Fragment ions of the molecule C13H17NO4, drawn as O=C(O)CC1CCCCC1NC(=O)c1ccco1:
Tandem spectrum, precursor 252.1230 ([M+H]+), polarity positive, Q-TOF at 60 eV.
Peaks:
strong (>30%): 95.0128
medium (5-30%): 79.0531 81.0724 95.0885 77.0408 67.0538
weak (<5%): 112.0401 91.0545
CCS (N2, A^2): 153.8
